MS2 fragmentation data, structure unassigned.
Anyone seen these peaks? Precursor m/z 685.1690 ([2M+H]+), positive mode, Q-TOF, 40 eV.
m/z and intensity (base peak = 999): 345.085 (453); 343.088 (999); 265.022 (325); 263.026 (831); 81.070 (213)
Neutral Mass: 342.0805
Precursor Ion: C30H39Cl2N4O6S2+
Fragments: 343.088 C15H20ClN2O3S+, 81.070 C6H9+
Formula: C15H19ClN2O3S
Rdbe: 7
Groups: amide, sulfonamide, benzene ring, aryl chloride
Name: 4-chloro-3-(dimethylsulfamoyl)-N-(1-methylcyclopent-3-en-1-yl)benzamide
Smiles: c1cc(C(=O)NC2(C)CC=CC2)cc(S(=O)(=O)N(C)C)c1Cl
